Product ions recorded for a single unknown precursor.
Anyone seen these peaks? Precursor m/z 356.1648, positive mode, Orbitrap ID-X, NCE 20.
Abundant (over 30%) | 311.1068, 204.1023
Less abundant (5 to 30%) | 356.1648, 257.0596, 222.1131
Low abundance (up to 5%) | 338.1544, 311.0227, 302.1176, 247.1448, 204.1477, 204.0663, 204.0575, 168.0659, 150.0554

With [M+H]+ as the ion type, we get M = 356.1648 - 1.0073 = 355.1575.
Neutral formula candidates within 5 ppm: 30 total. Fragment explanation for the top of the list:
C24H21NO2 +0.8 ppm, 83%
C11H20F3N7O3 -1.3 ppm, 59%
C14H19F2N7O2 +2.0 ppm, 86%
C21H22FNO3 -2.4 ppm, 61%
C16H25N3O4S +2.7 ppm, 99%
In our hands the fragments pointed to C16H25N3O4S: +2.7 ppm, RDBE 6.
Here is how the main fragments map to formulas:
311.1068 C14H19N2O4S+, loss of dimethylamine or ethylamine (C2H7N)
257.0596 C10H13N2O4S+, loss of C6H13N
204.1023 C12H14NO2+, loss of C4H12N2O2S
150.0554 C8H8NO2+, loss of C8H18N2O2S
The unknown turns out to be 1-(cyclopropylmethyl)-N-[2-(dimethylsulfamoyl)ethyl]-4,6-dimethyl-2-oxo-1,2-dihydropyridine-3-carboxamide; its formula is C16H25N3O4S and its SMILES is Cc1cc(C)n(CC2CC2)c(=O)c1C(=O)NCCS(=O)(=O)N(C)C.
